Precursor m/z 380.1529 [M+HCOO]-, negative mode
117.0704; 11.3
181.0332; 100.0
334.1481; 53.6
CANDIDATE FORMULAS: C18H25NO3S (-2.4 ppm), C15H27Cl2N3O (+4.7 ppm), C15H24ClF2N3O (-8.7 ppm); 39 CHNOPSFCl formulas within 10 ppm
FORMULA: C18H25NO3S
PRECURSOR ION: C19H26NO5S-
FRAGMENTS: 334.1481 C18H24NO3S-, 181.0332 C9H9O2S-, 117.0704 C9H9-
GROUPS: amide; sulfone; benzene ring
SMILES: CC1CCCC(C)C1NC(=O)C1CCS(=O)(=O)c2ccccc21
NAME: N-(2,6-dimethylcyclohexyl)-1,1-dioxo-3,4-dihydro-2H-1lambda6-benzothiopyran-4-carboxamide
INSTRUMENT: Bruker timsTOF Pro 2
COLLISION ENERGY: 20/40/60 eV combined
CCS: 189.0
